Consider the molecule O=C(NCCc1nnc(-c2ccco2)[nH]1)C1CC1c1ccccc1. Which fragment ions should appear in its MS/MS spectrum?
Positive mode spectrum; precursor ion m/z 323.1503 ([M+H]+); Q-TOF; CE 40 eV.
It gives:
strong (>30%): 117.0703 [C9H9+] 127.0546 [C10H7+] 145.0652 [C10H9O+] 162.0668 [C8H8N3O+] 179.0935 [C8H11N4O+]
medium (5-30%): 91.0545 [C7H7+] 115.0546 [C9H7+] 134.0717 [C7H8N3+] 150.0665 [C7H8N3O+]
weak (<5%): 155.0610
